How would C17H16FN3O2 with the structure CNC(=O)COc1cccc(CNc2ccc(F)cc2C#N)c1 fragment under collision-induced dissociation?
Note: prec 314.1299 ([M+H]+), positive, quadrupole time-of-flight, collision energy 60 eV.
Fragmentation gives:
107.050 100 [C7H7O+] | 77.039 48 [C6H5+] | 91.055 32 | 79.055 8 | 93.070 4 [C7H9+] | 81.034 2
